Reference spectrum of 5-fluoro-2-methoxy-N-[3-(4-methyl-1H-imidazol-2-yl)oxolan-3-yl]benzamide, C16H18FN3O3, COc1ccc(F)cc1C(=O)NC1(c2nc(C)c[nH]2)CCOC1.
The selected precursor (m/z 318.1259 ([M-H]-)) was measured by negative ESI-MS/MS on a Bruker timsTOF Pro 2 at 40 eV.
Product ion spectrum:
95.0299 138
118.0413 58
119.0610 35
120.0571 37
120.0694 64
121.0772 999
147.0557 70
149.0723 367
168.0460 25
Ion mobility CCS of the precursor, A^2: 176.2
